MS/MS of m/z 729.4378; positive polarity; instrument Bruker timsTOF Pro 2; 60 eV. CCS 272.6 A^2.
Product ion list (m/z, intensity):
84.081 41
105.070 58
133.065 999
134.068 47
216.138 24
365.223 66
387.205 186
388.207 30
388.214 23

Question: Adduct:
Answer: [2M+H]+
Question: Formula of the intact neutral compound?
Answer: C23H28N2O2
Question: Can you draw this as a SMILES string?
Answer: Cc1cccc(C(=O)NC2(C)CCN(C(=O)c3cccc(C)c3C)C2)c1C
Question: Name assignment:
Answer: N-[1-(2,3-dimethylbenzoyl)-3-methylpyrrolidin-3-yl]-2,3-dimethylbenzamide
